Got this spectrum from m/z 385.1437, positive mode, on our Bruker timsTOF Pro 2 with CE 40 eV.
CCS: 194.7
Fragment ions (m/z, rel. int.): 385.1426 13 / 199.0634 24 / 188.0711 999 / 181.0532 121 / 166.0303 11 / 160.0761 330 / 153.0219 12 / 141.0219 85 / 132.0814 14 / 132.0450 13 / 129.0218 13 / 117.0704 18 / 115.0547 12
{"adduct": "[M+H]+", "neutral_mass": "384.1353", "precursor_ion": "C20H22ClN4O2+", "formula": "C20H21ClN4O2", "rdbe": "12", "groups": "amide, lactam, aniline nitrogen, benzene ring, pyridine, pyrrolidine, aryl chloride", "smiles": "O=C(NC1CCN(c2ncccc2Cl)C1)c1cccc(N2CCCC2=O)c1"}
